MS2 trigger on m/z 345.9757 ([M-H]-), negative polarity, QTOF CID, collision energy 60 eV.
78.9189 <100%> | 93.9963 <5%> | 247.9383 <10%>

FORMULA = C12H14BrNO4S
PRECURSOR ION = C12H13BrNO4S-
SMILES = CN(C1CC(C(=O)O)C1)S(=O)(=O)c1ccc(Br)cc1
NAME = (1s,3s)-3-(N-methyl-4-bromobenzenesulfonamido)cyclobutane-1-carboxylic acid
